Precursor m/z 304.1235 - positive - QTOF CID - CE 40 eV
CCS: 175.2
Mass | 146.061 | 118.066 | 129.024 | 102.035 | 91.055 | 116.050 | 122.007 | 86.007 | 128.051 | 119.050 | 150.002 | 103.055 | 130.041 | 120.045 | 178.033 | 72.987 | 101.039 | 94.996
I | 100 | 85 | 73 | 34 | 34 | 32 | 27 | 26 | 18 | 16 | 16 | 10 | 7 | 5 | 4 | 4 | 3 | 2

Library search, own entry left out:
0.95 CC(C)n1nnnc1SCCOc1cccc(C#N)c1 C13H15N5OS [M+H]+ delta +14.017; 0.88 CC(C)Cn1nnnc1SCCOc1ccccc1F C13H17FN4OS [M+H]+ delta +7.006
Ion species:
[M+H]+
So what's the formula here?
C14H17N5OS
Inferred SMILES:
CC(C)Cn1nnnc1SCCOc1cccc(C#N)c1
